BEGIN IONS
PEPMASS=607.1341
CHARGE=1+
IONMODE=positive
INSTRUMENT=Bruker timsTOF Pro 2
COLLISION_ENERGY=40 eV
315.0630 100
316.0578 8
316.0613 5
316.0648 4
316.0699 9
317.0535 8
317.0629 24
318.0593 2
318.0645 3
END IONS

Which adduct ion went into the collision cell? [2M+Na]+
Computed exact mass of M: 292.0727
What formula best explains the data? C13H13ClN4O2
